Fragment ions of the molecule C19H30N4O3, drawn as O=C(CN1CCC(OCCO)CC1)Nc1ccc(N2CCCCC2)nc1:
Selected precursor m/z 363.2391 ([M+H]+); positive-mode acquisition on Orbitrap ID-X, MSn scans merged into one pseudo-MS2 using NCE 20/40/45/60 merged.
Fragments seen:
# medium, 5-30%
114.0913, 42.0339
# strong, 30-100%
363.2384, 158.1175, 44.0495, 96.0807, 190.1339, 178.1339
